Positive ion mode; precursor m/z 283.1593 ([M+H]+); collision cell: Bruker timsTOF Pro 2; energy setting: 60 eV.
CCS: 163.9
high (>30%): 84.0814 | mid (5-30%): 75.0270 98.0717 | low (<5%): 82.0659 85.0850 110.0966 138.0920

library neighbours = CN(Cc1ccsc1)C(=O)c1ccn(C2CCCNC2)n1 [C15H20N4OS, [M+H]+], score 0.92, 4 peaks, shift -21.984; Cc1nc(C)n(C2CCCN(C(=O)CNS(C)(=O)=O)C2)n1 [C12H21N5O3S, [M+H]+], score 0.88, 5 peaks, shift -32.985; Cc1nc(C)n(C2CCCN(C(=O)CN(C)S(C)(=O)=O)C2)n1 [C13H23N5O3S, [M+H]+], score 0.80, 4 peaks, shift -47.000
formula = C13H22N4OS
precursor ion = C13H23N4OS+
fragments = 138.0920 C8H12NO+, 98.0717 C4H8N3+, 84.0814 C5H10N+, 82.0659 C5H8N+, 75.0270 C3H7S+
smiles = CSC(C)C(=O)N1CCCC(n2nc(C)nc2C)C1
